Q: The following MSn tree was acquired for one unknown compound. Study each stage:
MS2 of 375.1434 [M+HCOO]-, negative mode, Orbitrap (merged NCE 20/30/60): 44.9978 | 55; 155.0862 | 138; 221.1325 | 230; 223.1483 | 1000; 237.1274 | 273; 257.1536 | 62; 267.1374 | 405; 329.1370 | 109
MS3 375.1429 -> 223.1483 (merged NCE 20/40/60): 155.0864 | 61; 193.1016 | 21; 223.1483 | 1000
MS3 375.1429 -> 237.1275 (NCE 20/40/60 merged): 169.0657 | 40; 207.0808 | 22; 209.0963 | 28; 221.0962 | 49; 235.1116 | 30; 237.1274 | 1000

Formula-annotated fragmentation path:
C20H23O7- -(C3H4O7)-> C17H19-
C20H23O7- -(C3H6O6)-> C17H17O-
Formula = C19H22O5
Class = Lipids and lipid-like molecules > Prenol lipids > Terpene lactones
Np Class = Terpenoids / Diterpenoids
Smiles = C=C1CC23CC1CCC2C1=CC2OC(=O)C(C)(C2O)C1C3C(=O)O
Name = 13-Deoxy-Isogibberellic acid
